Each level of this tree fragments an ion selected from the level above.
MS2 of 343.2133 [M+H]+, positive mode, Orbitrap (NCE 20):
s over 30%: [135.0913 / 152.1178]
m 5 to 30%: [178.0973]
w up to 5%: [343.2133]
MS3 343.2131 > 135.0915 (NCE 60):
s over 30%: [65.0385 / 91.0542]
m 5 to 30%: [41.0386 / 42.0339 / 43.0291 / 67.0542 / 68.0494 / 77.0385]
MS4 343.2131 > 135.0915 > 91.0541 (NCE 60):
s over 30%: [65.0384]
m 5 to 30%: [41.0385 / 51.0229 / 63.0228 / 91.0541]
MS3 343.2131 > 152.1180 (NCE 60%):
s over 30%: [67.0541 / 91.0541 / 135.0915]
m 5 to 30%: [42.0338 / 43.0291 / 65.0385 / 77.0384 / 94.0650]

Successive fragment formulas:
C19H27N4O2+ -(C11H16N2O2)-> C8H11N2+ -(CH4N2)-> C7H7+
C19H27N4O2+ -(C11H13NO2)-> C8H14N3+
1. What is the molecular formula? C19H26N4O2
2. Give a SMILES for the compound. CCCCOc1ccc(NC(=O)NCc2cc(C3CC3)n(C)n2)cc1
